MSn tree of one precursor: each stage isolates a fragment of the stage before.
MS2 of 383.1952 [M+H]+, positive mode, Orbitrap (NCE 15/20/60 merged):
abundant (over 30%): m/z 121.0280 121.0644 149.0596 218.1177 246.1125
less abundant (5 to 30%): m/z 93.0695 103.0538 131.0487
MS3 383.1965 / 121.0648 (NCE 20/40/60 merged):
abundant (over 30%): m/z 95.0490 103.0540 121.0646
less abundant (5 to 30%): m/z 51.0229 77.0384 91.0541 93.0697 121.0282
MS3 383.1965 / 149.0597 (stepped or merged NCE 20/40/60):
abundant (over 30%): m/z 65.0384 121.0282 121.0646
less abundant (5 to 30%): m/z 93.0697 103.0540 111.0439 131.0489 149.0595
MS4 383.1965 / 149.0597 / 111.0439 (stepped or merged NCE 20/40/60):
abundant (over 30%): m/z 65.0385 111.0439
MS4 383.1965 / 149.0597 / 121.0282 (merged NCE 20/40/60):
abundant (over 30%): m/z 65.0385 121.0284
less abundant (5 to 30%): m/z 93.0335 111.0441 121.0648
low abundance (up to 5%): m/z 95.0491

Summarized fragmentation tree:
C22H27N2O4+, minus C14H18N2O3 gives C8H9O+
C22H27N2O4+, minus C13H18N2O2 gives C9H9O2+, minus C3H2 gives C6H7O2+
C22H27N2O4+, minus C13H18N2O2 gives C9H9O2+, minus C2H4 gives C7H5O2+
1. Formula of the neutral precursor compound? C22H26N2O4
2. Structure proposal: O=C(NCCc1ccc(O)cc1)C1CCCN1C(=O)c1ccccc1OCC
